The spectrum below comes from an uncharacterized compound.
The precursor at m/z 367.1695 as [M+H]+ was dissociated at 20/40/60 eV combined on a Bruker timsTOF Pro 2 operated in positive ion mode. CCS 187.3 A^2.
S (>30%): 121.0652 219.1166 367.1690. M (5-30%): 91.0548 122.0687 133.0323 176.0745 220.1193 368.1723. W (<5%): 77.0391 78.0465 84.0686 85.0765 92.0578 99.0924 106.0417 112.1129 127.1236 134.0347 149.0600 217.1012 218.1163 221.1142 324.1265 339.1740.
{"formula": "C18H26N2O4S", "rdbe": "7", "smiles": "COc1cccc(CC(=O)N2CCN(CC3CCS(=O)(=O)C3)CC2)c1", "name": "3-({4-[2-(3-methoxyphenyl)acetyl]piperazin-1-yl}methyl)-1lambda6-thiolane-1,1-dione"}
